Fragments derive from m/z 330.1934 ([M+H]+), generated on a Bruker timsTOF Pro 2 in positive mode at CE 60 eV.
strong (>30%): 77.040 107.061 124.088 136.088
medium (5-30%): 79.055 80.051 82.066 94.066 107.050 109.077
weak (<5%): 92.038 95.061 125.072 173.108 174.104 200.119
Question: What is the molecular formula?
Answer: C17H23N5O2
Question: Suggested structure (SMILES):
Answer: C1(c2nc(C3CC3)no2)CC(O)C(CNc2ncc(C)c(C)n2)C1
